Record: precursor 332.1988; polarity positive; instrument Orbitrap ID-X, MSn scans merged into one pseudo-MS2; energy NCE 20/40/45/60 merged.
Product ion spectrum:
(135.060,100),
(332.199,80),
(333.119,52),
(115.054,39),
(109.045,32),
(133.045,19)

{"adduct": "[M+Na]+", "formula": "C21H27NO", "smiles": "CC(C)C(NC(=O)C(c1ccccc1)C(C)C)c1ccccc1"}
